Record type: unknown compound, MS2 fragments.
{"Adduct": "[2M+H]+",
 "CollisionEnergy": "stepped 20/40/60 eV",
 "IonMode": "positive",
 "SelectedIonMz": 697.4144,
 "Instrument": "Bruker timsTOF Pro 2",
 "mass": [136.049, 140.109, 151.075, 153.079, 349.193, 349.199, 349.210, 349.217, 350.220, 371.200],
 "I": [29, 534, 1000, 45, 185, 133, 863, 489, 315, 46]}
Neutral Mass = 348.2049
Precursor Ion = C38H57N4O8+
Fragments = 151.075 C9H11O2+, 140.109 C8H14NO+
Formula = C19H28N2O4
Rdbe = 7
Groups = amide, alcohol, methoxy, tertiary amine, benzene ring
Name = 2-(3-cyclopropyl-3-hydroxyazetidin-1-yl)-N-[(3,4-dimethoxyphenyl)methyl]-N-methylpropanamide
Smiles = COc1cc(CN(C)C(=O)C(C)N2CC(O)(C3CC3)C2)ccc1OC
